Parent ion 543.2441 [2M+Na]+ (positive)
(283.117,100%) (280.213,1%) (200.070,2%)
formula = C13H16N4O2
fragments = 283.117 C13H16N4NaO2+
groups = amide, methoxy, benzene ring
smiles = COc1ccc(-n2cc(CN(C)C(C)=O)nn2)cc1
name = N-{[1-(4-methoxyphenyl)-1H-1,2,3-triazol-4-yl]methyl}-N-methylacetamide
instrument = Bruker timsTOF Pro 2
collision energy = 20/40/60 eV combined
ccs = 234.6
